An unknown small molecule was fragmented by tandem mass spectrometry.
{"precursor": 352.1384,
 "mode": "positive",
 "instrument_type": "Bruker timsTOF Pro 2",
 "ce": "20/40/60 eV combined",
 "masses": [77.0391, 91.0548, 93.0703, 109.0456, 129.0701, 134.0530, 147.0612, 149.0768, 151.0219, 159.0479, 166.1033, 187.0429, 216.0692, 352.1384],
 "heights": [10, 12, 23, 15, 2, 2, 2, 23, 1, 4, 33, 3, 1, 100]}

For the [M+H]+ case the neutral comes to 352.1384 - 1.0073 = 351.1311 Da.
66 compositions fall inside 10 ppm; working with C18H22FNO3S (+1.9 ppm; RDBE 8).
What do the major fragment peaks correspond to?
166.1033 C10H13FN+, loss of C8H10O3S
159.0479 C7H11O2S+, loss of C11H12FNO
149.0768 C10H10F+, loss of C8H13NO3S
109.0456 C7H6F+, loss of C11H17NO3S; fluorobenzyl
93.0703 C7H9+, loss of C11H14FNO3S
77.0391 C6H5+, loss of C12H18FNO3S; phenyl
Structure: C1CC2(CCS1(=O)=O)CC2C(=O)N1CC(Cc2ccccc2F)C1 (C18H22FNO3S).
